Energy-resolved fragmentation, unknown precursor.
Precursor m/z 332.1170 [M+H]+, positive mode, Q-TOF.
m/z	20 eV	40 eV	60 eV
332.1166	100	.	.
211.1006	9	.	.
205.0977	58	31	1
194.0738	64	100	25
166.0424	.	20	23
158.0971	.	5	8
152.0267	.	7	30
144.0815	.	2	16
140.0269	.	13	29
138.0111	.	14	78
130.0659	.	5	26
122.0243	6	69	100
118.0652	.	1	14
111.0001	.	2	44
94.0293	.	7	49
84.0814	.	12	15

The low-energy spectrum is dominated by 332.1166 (C17H19ClN3O2+), the high-energy spectrum by 122.0243 (C6H4NO2+).
{"fragments": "205.0977 C11H13N2O2+, 194.0738 C11H13ClN+, 166.0424 C9H9ClN+, 152.0267 C8H7ClN+, 144.0815 C10H10N+, 140.0269 C7H7ClN+, 138.0111 C7H5ClN+, 130.0659 C9H8N+", "formula": "C17H18ClN3O2", "smiles": "O=C(NC1CCCN(c2ccccc2Cl)C1)c1ccc(O)nc1"}
